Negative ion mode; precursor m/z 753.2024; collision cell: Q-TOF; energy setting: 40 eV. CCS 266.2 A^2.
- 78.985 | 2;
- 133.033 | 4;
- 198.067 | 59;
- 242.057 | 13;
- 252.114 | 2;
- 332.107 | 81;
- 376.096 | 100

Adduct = [2M-H]-
Formula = C17H19N3O5S
Smiles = CS(=O)(=O)C1(C(=O)NCc2cccc(-n3ccc(C(=O)O)n3)c2)CCC1
